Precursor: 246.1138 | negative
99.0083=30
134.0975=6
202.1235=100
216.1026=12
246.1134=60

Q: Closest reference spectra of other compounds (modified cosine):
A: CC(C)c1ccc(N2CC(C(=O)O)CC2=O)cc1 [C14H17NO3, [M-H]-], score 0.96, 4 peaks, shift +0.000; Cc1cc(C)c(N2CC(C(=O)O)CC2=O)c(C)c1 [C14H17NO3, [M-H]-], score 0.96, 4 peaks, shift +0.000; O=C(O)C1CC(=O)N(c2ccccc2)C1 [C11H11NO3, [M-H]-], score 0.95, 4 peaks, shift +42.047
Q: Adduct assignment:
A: [M-H]-
Q: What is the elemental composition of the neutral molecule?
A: C14H17NO3
Q: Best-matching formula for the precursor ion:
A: C14H16NO3-
Q: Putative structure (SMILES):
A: CCCc1ccc(N2CC(C(=O)O)CC2=O)cc1
Q: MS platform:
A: Bruker timsTOF Pro 2
Q: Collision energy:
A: 20/40/60 eV combined
Q: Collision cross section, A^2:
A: 168.9
